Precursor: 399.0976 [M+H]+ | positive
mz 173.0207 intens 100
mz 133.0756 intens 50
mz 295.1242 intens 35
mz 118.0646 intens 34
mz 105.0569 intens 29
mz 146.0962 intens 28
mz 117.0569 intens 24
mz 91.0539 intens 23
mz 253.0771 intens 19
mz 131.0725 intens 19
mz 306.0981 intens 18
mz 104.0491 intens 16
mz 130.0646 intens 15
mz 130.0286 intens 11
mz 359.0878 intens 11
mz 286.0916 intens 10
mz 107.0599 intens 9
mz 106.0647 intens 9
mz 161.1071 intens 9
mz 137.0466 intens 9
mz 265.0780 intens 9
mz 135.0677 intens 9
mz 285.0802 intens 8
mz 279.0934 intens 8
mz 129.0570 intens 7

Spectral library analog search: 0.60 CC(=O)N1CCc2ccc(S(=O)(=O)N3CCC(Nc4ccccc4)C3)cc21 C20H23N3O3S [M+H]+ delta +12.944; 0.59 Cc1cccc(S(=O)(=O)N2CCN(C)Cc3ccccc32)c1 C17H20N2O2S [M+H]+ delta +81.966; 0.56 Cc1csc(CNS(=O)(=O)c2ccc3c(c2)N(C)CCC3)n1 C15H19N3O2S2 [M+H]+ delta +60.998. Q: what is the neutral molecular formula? C18H17F3N2O3S. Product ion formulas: 295.1242 C18H16FN2O+; 253.0771 C15H10FN2O+; 173.0207 C8H4F3O+; 146.0962 C10H12N+; 133.0756 C8H9N2+; 118.0646 C8H8N+; 117.0569 C8H7N+; 105.0569 C7H7N+. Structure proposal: O=C(Nc1ccc(N2CCCCS2(=O)=O)cc1)c1ccccc1C(F)(F)F. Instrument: Orbitrap ID-X. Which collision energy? 60% (normalized).
